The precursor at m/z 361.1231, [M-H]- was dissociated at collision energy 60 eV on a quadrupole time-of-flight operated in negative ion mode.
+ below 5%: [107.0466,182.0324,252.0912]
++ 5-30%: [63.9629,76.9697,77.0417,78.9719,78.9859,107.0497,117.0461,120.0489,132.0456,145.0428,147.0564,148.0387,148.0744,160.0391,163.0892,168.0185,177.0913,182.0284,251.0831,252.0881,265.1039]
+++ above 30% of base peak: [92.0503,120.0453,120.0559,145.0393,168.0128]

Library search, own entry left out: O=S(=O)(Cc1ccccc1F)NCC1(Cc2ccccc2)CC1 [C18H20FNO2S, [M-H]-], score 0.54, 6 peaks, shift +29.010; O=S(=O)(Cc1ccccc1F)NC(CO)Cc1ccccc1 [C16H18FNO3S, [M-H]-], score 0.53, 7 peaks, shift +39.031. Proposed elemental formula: C18H22N2O4S. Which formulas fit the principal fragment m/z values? 168.0128 C7H6NO2S-, 120.0453 C7H6NO-, 92.0503 C6H6N-. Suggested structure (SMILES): COc1ccc(C)cc1CN(C)C(=O)c1ccccc1NS(C)(=O)=O.
